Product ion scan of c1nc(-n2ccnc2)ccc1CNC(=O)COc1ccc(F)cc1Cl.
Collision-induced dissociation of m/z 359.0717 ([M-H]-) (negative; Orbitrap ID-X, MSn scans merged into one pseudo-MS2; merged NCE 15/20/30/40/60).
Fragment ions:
strong (>30%): 144.9859
medium (5-30%): 254.9859 109.0092 359.0706 89.0033
weak (<5%): 67.0295 274.9915 301.0664 214.0623 61.0083
